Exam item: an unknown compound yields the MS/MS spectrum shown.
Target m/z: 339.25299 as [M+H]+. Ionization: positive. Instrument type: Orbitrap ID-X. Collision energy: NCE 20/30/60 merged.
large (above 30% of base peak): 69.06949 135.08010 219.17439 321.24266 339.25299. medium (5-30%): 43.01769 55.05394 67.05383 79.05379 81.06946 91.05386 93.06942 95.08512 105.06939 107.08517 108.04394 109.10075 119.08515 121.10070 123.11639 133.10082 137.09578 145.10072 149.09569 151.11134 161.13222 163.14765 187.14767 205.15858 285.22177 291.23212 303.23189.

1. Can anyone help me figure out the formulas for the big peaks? 321.24266 C20H33O3+; 219.17439 C15H23O+; 135.08010 C9H11O+
2. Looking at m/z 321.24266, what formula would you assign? C20H33O3+
3. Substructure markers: 69.06949 = prenyl cation
4. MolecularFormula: C20H34O4
5. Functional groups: ketone, alcohol
6. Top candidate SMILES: C(CC1C(C)=CC(=O)C2C(C)(C)CCCC12C)C(C)(O)C(O)CO
